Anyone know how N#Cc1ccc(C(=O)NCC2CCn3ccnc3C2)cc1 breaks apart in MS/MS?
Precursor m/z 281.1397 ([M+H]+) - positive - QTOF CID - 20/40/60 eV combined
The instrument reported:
> 30 % at m/z 130.030; 281.140.
5–30 % at m/z 81.045; 102.035; 119.061; 120.069; 121.077; 135.092; 263.129.
≤ 5 % at m/z 82.052; 106.053; 107.061; 133.077.
